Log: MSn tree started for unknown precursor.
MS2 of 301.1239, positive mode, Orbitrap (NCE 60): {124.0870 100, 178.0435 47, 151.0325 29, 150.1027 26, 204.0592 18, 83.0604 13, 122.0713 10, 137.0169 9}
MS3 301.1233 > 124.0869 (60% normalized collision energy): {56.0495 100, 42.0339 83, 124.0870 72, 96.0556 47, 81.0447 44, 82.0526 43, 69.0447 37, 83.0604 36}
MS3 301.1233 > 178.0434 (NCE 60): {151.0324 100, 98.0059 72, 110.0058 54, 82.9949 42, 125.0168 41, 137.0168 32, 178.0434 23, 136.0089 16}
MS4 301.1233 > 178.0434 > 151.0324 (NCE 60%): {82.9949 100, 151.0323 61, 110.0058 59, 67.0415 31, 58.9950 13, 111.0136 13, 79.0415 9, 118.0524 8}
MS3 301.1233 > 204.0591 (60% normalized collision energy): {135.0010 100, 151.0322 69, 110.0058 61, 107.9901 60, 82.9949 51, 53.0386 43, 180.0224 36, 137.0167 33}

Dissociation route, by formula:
C14H17N6S+ -(C8H7N3S)-> C6H10N3+
C14H17N6S+ -(C6H9N3)-> C8H8N3S+ -(CHN)-> C7H7N2S+
C14H17N6S+ -(C4H7N3)-> C10H10N3S+
Adduct	[M+H]+
Formula	C14H16N6S
Smiles	Cn1ccnc1N1CCN(c2nc3cnccc3s2)CC1
